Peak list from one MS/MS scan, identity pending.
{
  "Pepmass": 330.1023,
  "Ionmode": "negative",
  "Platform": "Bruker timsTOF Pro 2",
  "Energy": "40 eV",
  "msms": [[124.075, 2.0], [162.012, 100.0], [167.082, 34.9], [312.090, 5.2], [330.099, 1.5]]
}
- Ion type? [M-H]-
- Peak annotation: 312.090 C17H15ClN3O-, 167.082 C8H11N2O2-, 162.012 C9H5ClN-
- Looking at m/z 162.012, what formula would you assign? C9H5ClN-
- Proposed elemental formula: C17H18ClN3O2
- 2D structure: c1cc(Cl)c2ncccc2c1C(=O)NC1(C(N)=O)CCCCC1
